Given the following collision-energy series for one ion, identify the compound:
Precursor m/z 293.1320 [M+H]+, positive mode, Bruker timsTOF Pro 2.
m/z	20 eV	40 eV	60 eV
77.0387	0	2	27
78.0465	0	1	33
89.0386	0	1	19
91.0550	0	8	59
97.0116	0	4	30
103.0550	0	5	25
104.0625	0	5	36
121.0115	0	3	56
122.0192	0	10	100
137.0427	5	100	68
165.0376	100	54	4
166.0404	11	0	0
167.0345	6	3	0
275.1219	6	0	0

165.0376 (C9H9OS+) dominates at low energy and 122.0192 (C7H6S+) at high energy.
Q: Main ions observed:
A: 165.0376 C9H9OS+; 137.0427 C8H9S+; 122.0192 C7H6S+; 121.0115 C7H5S+; 103.0550 C8H7+; 91.0550 C7H7+; 89.0386 C7H5+; 78.0465 C6H6+
Q: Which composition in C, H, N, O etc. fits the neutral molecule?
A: C15H20N2O2S
Q: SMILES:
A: C1(=O)NCCCCC1NC(=O)c1cc(SC)ccc1C
Q: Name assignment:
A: 2-methyl-5-(methylsulfanyl)-N-(2-oxoazepan-3-yl)benzamide
